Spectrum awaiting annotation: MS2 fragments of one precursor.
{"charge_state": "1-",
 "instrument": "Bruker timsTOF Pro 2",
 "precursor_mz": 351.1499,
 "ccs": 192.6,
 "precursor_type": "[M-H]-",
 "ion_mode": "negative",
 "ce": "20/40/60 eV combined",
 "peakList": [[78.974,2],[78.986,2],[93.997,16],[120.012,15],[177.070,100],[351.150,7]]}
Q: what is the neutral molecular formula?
C16H24N4O3S
Give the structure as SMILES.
CC1CN(C(=O)NC(c2cccnc2)C2CC2)CCN1S(C)(=O)=O
Name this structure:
(3S)-N-[cyclopropyl(pyridin-3-yl)methyl]-4-methanesulfonyl-3-methylpiperazine-1-carboxamide
